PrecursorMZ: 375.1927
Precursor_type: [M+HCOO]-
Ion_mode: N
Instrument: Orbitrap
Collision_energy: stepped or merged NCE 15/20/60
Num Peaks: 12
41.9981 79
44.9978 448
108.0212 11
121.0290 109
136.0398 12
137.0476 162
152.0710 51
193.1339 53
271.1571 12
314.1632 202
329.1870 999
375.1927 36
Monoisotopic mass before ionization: 330.1943. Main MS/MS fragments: 329.1870 C19H25N2O3-; 314.1632 C18H22N2O3-; 193.1339 C11H17N2O-; 152.0710 C8H10NO2-; 137.0476 C7H7NO2-; 121.0290 C7H5O2-; 41.9981 CNO-. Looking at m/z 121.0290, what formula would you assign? C7H5O2-. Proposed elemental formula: C19H26N2O3. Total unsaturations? 8. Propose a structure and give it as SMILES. COc1ccc(CNC(=O)NC23CC4CC(CC(C4)C2)C3)cc1O.
